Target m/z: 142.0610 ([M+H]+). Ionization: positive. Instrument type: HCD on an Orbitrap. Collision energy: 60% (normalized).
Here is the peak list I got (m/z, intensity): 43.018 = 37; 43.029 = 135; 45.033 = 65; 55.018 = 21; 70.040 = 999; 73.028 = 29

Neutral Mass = 141.0538
Formula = C5H7N3O2
Rdbe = 4
Smiles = O=C(O)CCn1cncn1
